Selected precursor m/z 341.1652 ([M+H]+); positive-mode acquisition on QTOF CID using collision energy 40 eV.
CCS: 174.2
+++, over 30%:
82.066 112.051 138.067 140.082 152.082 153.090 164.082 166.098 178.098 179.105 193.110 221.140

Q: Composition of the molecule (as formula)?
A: C15H24N4O3S
Q: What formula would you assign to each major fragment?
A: 221.140 C11H17N4O+; 166.098 C8H12N3O+; 152.082 C7H10N3O+; 140.082 C6H10N3O+; 138.067 C6H8N3O+
Q: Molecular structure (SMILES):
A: C1CN(S(=O)(=O)CC(=C)C)CCCN1c1nccc(OCC)n1
